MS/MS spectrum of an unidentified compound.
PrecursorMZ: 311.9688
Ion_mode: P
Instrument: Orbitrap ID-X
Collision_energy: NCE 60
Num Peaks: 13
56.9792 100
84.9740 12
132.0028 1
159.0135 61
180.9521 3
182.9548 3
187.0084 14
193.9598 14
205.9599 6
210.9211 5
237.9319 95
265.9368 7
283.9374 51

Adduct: [M+H]+
Formula: C12H10BrNO2S
Smiles: O(CC)C(=O)c1csc(-c2ccccc2Br)n1
